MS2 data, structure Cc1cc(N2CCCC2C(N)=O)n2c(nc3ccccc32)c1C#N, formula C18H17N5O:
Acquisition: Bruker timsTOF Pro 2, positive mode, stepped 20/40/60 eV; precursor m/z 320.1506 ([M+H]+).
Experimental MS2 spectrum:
(207.0794 m/z, 10);(221.0946 m/z, 10);(223.0984 m/z, 8) C13H11N4+;(235.0984 m/z, 22) C14H11N4+;(247.0981 m/z, 9) C15H11N4+;(261.1139 m/z, 15) C16H13N4+;(275.1292 m/z, 7) C17H15N4+;(320.1511 m/z, 100) C18H18N5O+
Collision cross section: 174.8
